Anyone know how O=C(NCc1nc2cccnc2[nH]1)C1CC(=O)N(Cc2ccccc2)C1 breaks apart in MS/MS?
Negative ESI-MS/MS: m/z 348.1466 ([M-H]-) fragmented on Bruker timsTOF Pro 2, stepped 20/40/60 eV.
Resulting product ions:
peaks = [(98.0256, 18, "C4H4NO2-"), (110.0251, 6, "C5H4NO2-"), (118.0416, 22, "C6H4N3-"), (131.0494, 11, "C9H7O-"), (147.0682, 69, "C7H7N4-"), (217.0986, 8, "C12H13N2O2-"), (229.0732, 12, "C11H9N4O2-"), (348.1472, 100, "C19H18N5O2-")]
Collision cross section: 187.6
